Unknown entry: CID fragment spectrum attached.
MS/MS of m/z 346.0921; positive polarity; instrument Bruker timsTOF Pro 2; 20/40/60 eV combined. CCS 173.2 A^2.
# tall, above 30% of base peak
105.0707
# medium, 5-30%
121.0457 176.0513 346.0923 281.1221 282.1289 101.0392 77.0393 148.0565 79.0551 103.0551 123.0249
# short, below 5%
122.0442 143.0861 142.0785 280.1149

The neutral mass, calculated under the [M+H]+ assumption, is 346.0921 - 1.0073 = 345.0848 Da.
Formula: C18H16FNO3S, +3.9 ppm, RDBE 11 (one of 85 candidates at 10 ppm).
Observed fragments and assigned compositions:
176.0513 C10H7FNO+, loss of C8H10O2S
148.0565 C9H7FN+, loss of C9H10O3S
Fragment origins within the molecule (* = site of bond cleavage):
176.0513 *Cc1coc(-c2ccc(F)cc2)n1
Match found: C18H16FNO3S / Cc1cccc(CS(=O)(=O)Cc2coc(-c3ccc(F)cc3)n2)c1
